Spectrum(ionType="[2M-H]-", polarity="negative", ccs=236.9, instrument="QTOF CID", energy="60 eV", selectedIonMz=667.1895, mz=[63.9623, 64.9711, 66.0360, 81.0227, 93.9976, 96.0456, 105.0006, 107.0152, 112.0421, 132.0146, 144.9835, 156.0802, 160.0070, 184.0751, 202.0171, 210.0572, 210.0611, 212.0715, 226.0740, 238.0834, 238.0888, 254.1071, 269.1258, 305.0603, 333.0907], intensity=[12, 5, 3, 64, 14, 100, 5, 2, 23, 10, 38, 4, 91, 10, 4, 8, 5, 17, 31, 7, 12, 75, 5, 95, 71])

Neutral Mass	334.0987
Formula	C16H18N2O4S
Precursor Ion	C32H35N4O8S2-
Fragments	305.0603 C14H13N2O4S-; 212.0715 C13H10NO2-; 160.0070 C5H6NO3S-; 112.0421 C5H6NO2-; 96.0456 C5H6NO-
Smiles	O=S(=O)(NC)c1ccc(C(=O)NC2(c3ccccc3)CCC2)o1
